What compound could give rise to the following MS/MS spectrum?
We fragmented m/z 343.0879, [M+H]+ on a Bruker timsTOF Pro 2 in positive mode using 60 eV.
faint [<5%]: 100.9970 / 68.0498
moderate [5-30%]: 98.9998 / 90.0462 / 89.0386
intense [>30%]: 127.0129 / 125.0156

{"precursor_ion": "C15H20ClN2O3S+", "fragments": "125.0156 C7H6Cl+, 90.0462 C7H6+, 89.0386 C7H5+", "diagnostic_ions": "125.0156 = chlorobenzyl", "formula": "C15H19ClN2O3S", "rdbe": "7", "groups": "amide; benzene ring; piperazine; aryl chloride", "smiles": "CC(=O)N1CCN(C(=O)CS(=O)Cc2ccccc2Cl)CC1"}
